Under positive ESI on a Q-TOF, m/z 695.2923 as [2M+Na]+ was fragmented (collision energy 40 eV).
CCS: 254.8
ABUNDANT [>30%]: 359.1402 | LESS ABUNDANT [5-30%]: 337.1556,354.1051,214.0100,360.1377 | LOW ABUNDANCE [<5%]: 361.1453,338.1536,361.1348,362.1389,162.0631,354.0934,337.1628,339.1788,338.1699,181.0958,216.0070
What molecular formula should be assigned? C17H24N2O3S. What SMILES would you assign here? O=S(C)(=O)N1CCCCC1C(=O)N1CCC(c2ccccc2)C1.
